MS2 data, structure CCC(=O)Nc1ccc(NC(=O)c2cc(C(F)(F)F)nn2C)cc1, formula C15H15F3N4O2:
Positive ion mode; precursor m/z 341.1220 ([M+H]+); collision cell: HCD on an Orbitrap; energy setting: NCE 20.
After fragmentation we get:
98.0960 = 0.25;
135.1164 = 0.12;
245.0828 = 0.12;
285.0907 = 0.07;
301.1104 = 0.05;
317.1243 = 1.00;
321.1157 = 0.57
